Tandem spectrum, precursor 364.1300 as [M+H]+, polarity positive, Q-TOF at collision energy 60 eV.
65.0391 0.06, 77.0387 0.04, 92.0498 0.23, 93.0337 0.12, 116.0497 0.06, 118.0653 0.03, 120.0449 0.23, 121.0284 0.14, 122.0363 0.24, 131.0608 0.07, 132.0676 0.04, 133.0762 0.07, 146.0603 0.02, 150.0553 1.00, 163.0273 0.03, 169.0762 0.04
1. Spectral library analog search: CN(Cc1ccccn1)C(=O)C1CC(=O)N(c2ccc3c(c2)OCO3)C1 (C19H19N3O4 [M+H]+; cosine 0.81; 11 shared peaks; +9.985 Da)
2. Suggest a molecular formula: C20H17N3O4
3. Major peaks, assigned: 150.0553 C8H8NO2+, 133.0762 C8H9N2+, 131.0608 C8H7N2+, 121.0284 C7H5O2+, 120.0449 C7H6NO+, 116.0497 C8H6N+, 93.0337 C6H5O+, 92.0498 C6H6N+
4. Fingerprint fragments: 77.0387 = phenyl
5. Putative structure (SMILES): N1(c2ccc3c(c2)OCO3)CC(C(=O)Nc2cccc3[nH]ccc23)CC1=O
6. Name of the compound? 1-(1,3-dioxaindan-5-yl)-N-(1H-indol-4-yl)-5-oxopyrrolidine-3-carboxamide
